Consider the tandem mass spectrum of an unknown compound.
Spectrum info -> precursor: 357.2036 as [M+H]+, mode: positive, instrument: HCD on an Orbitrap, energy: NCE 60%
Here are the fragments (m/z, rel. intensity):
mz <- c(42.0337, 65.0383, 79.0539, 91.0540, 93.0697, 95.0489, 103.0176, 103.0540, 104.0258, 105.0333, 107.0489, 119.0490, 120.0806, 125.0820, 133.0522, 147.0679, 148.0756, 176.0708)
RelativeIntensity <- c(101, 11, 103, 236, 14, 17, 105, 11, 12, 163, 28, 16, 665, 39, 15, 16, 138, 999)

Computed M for [M+H]+: 357.2036 - 1.0073 = 356.1963
There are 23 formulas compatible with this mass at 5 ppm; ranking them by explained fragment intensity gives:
C18H24N6O2 +0.7 ppm, 100%
C15H25FN6O3 -2.5 ppm, 100%
C16H29N4O3P -3.9 ppm, 100%
Fragment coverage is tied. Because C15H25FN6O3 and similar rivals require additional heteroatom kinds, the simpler C18H24N6O2 is chosen (+0.7 ppm; RDBE 10).
Major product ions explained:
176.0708 C10H10NO2+, loss of C8H15N5
148.0756 C9H10NO+, loss of C9H15N5O
120.0806 C8H10N+, loss of C10H15N5O2
105.0333 C7H5O+, loss of C11H20N6O; benzoyl
91.0540 C7H7+, loss of C11H18N6O2
Annotated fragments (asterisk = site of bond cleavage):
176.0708 *C(=O)c1ccc(C(=O)N(C)C)cc1
148.0756 *c1ccc(C(=O)N(C)C)cc1
Conclusion: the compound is C1(c2nc(N)n(C)n2)CCN(C(=O)c2ccc(C(=O)N(C)C)cc2)CC1, formula C18H24N6O2.
